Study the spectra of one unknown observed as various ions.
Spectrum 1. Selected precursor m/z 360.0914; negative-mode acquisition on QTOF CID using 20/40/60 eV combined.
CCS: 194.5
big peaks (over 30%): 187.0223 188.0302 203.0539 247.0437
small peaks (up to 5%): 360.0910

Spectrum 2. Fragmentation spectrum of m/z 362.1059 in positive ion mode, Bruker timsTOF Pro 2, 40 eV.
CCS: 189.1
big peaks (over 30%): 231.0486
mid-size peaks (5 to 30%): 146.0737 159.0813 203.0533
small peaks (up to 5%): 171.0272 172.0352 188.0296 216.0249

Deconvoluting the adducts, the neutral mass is 361.0987 from 360.0914 as [M-H]-, 361.0986 from 362.1059 as [M+H]+.
1. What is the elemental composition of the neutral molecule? C18H19NO5S
2. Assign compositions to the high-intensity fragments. from the [M-H]- precursor, 203.0539 C12H11OS-; 188.0302 C11H8OS-; 187.0223 C11H7OS-
3. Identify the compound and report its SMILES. O=C(c1cc(-c2ccc(OC)cc2)c(C)s1)N1CCOCC1C(=O)O
